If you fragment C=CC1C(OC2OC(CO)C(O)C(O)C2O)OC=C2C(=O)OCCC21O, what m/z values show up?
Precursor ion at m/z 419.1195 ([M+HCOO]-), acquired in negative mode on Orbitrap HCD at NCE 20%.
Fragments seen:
Peak m/z  intensity
179.0556  100
161.0452  21
149.0604  7
149.0452  5
143.0346  20
141.0190  46
131.0347  7
119.0347  33
113.0241  23
101.0241  24
89.0241  79
87.0085  4
71.0135  23
59.0135  29
44.9978  20
